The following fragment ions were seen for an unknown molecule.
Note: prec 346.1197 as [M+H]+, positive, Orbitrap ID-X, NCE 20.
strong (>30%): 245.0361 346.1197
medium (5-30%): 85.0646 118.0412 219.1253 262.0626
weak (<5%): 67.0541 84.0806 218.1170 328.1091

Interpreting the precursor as [M+H]+ gives M = 346.1197 - 1.0073, i.e. 345.1124 Da.
Of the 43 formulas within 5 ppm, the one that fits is C19H20ClNO3 (-2.2 ppm, RDBE 10).
Product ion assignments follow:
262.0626 C14H13ClNO2+, loss of C5H8O
245.0361 C14H10ClO2+, loss of C5H11NO
219.1253 C13H17NO2+, loss of C6H4ClO
85.0646 C5H9O+, loss of C14H12ClNO2
Possible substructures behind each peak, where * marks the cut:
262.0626 *NC(=O)c1ccc(COc2ccc(Cl)cc2)cc1
245.0361 *C(=O)c1ccc(COc2ccc(Cl)cc2)cc1
219.1253 *Cc1ccc(C(=O)NCC2CCCO2)cc1
85.0646 *CC1CCCO1
The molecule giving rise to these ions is c1cc(C(=O)NCC2CCCO2)ccc1COc1ccc(Cl)cc1 (C19H20ClNO3).
